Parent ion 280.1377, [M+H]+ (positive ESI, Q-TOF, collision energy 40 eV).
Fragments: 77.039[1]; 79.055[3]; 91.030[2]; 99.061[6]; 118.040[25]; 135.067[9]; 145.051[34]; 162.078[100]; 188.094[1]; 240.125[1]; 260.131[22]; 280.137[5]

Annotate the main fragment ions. 260.131 C13H15FN5+; 162.078 C7H8N5+; 145.051 C7H5N4+; 99.061 C6H8F+; 79.055 C6H7+
The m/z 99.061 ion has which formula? C6H8F+
What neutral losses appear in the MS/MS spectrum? FH (hydrogen fluoride) to 260.131
Predicted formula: C13H15F2N5
Present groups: aniline nitrogen, pyridine, pyrimidine
Enter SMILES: Nc1ccc2c(NC3CCC(F)(F)CC3)ncnc2n1
